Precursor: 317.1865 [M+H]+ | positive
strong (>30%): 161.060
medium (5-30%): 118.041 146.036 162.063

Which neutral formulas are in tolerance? C13H27F3N2OS (-1.3 ppm), C18H24N2O3 (+1.7 ppm), C8H25FN8O2S (-4.1 ppm), C11H21FN8O2 (+6.6 ppm); 24 CHNOPSFCl formulas within 10 ppm. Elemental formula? C18H24N2O3. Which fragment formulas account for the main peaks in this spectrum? 161.060 C10H9O2+; 146.036 C9H6O2+; 118.041 C8H6O+. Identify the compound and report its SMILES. COc1ccc2oc(CN3CCCC(C(=O)N(C)C)C3)cc2c1. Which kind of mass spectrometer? Bruker timsTOF Pro 2. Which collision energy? 40 eV. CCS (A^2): 179.8.
